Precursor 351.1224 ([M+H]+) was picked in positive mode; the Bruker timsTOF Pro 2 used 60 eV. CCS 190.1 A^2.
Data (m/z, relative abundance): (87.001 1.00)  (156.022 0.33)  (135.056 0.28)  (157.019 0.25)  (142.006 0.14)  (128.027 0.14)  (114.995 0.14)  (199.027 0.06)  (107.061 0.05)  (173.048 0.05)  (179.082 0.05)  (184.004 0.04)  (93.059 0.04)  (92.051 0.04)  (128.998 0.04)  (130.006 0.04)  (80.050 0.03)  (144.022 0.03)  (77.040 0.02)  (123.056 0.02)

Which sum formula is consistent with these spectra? C16H19ClN4O3. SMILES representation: COc1ncc(CNC(=O)c2n[nH]c3c2CC(C)OC3C)cc1Cl.
